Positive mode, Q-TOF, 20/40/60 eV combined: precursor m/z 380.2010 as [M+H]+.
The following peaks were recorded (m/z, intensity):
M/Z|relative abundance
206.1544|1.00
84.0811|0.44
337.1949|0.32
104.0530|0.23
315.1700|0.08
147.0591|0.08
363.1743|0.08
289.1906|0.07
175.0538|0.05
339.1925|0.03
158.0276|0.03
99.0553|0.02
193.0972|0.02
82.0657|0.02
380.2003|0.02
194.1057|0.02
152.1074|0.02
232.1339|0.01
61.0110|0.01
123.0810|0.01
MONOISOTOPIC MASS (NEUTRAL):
379.1930
Proposed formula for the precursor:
C19H30N3O3S+
Which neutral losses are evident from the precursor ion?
CHNO (isocyanic acid) to 337.1949
Which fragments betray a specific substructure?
84.0811 = tetrahydropyridinium (piperidine type)
Molecular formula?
C19H29N3O3S
Count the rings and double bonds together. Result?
7
What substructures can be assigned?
amide; urea; thioether; benzene ring; piperidine
Assigned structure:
CSCCC(NC(N)=O)C(=O)N1CCC(Oc2cc(C)ccc2C)CC1
Compound:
{1-[4-(2,5-dimethylphenoxy)piperidin-1-yl]-4-(methylsulfanyl)-1-oxobutan-2-yl}urea
